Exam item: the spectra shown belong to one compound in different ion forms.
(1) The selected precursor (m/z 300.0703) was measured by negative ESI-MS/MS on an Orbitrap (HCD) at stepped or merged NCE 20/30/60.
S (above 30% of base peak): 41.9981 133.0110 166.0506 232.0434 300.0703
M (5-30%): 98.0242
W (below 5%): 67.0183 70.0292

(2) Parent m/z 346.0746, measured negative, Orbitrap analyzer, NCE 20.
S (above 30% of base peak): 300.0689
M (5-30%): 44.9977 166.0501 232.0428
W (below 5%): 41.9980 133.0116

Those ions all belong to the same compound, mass 301.0776 from 300.0703 as [M-H]-; 301.0764 from 346.0746 as [M+HCOO]-.
Empirical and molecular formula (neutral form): C16H15NO3S. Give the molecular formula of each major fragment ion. from the [M+HCOO]- precursor, 300.0689 C16H14NO3S-, 232.0428 C12H10NO2S-, 166.0501 C8H8NO3-, 41.9980 CNO-. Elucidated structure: CC(O)(CNC(=O)c1cc2ccccc2s1)c1ccco1.
